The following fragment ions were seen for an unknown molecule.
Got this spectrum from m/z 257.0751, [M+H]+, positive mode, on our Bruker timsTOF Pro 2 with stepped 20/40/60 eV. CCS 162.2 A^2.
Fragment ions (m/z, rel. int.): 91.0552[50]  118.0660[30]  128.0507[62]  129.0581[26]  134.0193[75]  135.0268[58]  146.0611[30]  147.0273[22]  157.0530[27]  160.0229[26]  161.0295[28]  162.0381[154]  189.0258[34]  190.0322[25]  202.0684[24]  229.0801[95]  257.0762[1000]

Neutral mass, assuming [M+H]+: 257.0751 - 1.0073 = 256.0678 Da.
Candidates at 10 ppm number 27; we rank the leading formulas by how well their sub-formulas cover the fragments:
C14H12N2OS +3.1 ppm, 100%
C11H13FN2O2S -1.4 ppm, 97%
C11H10F2N2O3 +7.3 ppm, 96%
The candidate C14H12N2OS wins on explained fragment intensity; error +3.1 ppm, RDBE 10.
How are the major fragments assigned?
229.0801 C13H13N2S+, loss of carbon monoxide (CO)
91.0552 C7H7+, loss of C7H6N2OS; benzyl/tropylium
Pieces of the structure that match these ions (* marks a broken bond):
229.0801 *Cc1cc(-c2csc(C3CC3)n2)ccc1N*
The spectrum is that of 5-(2-cyclopropyl-1,3-thiazol-4-yl)-2,3-dihydro-1H-indol-2-one, C14H12N2OS, SMILES O=C1Cc2cc(-c3csc(C4CC4)n3)ccc2N1.
